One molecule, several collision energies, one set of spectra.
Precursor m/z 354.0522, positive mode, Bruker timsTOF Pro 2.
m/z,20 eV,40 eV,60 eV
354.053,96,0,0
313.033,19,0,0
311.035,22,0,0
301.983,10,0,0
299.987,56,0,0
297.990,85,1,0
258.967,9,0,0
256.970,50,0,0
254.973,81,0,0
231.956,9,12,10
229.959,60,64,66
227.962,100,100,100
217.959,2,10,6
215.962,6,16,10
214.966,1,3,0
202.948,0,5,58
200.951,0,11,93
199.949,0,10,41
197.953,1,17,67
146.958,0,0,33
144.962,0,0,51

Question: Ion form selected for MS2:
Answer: [M+H]+
Question: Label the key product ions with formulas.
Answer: 297.990 C10H6Cl2N5O2+; 227.962 C9H4Cl2NO2+; 215.962 C8H4Cl2NO2+; 200.951 C8H3Cl2O2+; 197.953 C8H2Cl2NO+; 144.962 C6H3Cl2+
Question: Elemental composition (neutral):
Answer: C14H13Cl2N5O2
Question: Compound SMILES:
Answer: CCCCn1nnnc1CN1C(=O)c2cc(Cl)c(Cl)cc2C1=O
Question: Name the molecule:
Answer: 2-[(1-butyl-1H-1,2,3,4-tetrazol-5-yl)methyl]-5,6-dichloro-2,3-dihydro-1H-isoindole-1,3-dione
